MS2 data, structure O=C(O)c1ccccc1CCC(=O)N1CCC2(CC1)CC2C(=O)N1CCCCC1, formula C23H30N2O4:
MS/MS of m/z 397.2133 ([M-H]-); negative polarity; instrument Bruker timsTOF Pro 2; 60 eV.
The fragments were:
strong (>30%): 136.077 131.050 103.055
medium (5-30%): 148.077 126.092 121.053 107.050 95.050 79.055
weak (<5%): 158.061 150.092 134.062 129.034 120.045 109.066 77.039
Ion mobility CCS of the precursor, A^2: 206.7
